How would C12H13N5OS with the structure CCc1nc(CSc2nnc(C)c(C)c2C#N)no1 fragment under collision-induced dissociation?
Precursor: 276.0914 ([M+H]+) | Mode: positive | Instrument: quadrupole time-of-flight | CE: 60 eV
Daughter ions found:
strong (>30%): 93.9749 105.0450 134.0716 151.0331
medium (5-30%): 77.0387 80.0499 90.0343 92.0496 93.0449 106.0531 117.0450 118.0525 119.0607 122.0063 133.0638 166.0432
